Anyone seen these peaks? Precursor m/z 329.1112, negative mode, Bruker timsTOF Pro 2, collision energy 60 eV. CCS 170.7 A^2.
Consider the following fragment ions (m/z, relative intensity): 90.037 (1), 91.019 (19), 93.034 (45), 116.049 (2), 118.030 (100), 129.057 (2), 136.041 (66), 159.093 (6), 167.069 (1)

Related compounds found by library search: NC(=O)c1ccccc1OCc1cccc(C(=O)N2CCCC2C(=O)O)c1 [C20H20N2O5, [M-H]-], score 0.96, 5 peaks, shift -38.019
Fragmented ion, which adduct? [M-H]-
Formulas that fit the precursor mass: C11H16F2N8S (-0.6 ppm), C18H16F2N2O2 (+1.5 ppm), C10H23N2O8P (-2.2 ppm), C18H19FN2OS (-5.3 ppm); 65 CHNOPSFCl formulas within 10 ppm
Which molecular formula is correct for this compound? C18H16F2N2O2
Give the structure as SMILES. O=C(NCCc1c[nH]c2ccccc12)c1ccccc1OC(F)F
